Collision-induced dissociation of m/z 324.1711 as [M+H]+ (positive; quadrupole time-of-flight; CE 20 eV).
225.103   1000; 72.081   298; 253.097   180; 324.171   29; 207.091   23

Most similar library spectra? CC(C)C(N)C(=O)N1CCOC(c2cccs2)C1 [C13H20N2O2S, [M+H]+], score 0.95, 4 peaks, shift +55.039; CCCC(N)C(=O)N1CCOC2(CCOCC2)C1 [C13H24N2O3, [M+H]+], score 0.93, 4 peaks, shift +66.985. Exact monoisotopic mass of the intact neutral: 323.1634. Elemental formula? C19H21N3O2. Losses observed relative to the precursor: C4H9N (pyrrolidine) to 253.097. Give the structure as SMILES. O=C(NC(Cc1ccccc1)C(=O)N1CCCC1)c1ccccn1.
